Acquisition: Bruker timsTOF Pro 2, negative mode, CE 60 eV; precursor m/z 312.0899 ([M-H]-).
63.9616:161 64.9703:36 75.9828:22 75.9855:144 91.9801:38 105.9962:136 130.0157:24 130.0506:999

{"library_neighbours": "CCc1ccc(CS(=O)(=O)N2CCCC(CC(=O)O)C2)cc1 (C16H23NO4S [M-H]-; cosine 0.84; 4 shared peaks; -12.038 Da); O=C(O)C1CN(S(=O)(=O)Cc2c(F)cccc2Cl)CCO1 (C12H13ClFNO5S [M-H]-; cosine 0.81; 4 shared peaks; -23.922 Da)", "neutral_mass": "313.0984", "formula": "C14H19NO5S", "smiles": "Cc1cccc(C)c1CS(=O)(=O)N1CCOC(C(=O)O)C1"}
